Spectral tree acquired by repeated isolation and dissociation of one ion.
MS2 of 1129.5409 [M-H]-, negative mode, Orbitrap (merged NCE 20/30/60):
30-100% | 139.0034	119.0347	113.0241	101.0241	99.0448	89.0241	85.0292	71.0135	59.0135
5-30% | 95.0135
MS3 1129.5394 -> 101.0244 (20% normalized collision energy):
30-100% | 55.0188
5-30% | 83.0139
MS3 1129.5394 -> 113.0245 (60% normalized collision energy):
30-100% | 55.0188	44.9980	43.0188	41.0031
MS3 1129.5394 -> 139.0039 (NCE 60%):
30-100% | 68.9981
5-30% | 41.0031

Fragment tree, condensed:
C55H85O24- -(C51H80O21)-> C4H5O3-
C55H85O24- -(C50H80O21)-> C5H5O3-
Question: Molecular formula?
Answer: C55H86O24
Question: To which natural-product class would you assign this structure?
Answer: Terpenoids; Triterpenoids
Question: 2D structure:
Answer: CC=C(C)C(=O)OC1C(O)C2(COC(C)=O)C(O)CC3(C)C(=CCC4C5(C)CCC(OC6OC(C(=O)O)C(OC7OC(CO)C(O)C(O)C7O)C(O)C6OC6OC(CO)C(O)C(O)C6O)C(C)(CO)C5CCC43C)C2CC1(C)C
